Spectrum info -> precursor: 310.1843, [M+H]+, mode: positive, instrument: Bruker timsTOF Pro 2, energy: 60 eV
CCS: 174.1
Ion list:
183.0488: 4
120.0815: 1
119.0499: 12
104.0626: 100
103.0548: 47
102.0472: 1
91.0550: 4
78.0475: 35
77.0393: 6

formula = C17H27NO2S
smiles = CC1CC(C)(C)CC1NCc1cccc(CS(C)(=O)=O)c1
